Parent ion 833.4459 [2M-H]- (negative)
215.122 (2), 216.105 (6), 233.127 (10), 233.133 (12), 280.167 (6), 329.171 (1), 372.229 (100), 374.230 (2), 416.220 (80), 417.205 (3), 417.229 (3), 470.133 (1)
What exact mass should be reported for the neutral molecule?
417.2264
Best-fit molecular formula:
C22H31N3O5
Annotated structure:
Cc1ccc(C(=O)NC(C(=O)NC2CCN(C(C(=O)O)C(C)C)C2=O)C(C)C)cc1
So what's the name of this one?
3-methyl-2-(3-{3-methyl-2-[(4-methylphenyl)formamido]butanamido}-2-oxopyrrolidin-1-yl)butanoic acid
MS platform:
Bruker timsTOF Pro 2
Energy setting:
60 eV
CCS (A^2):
272.1
